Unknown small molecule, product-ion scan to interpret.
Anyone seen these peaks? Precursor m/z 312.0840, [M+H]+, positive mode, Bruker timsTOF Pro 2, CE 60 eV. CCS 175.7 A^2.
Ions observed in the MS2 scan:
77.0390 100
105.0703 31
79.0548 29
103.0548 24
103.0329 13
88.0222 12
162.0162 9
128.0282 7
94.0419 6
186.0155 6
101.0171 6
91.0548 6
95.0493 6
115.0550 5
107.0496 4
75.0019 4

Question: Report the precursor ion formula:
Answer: C13H18N3O2S2+
Question: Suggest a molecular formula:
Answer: C13H17N3O2S2
Question: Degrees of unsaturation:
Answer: 7
Question: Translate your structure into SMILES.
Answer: CCNc1nnc(SCC(O)COc2ccccc2)s1
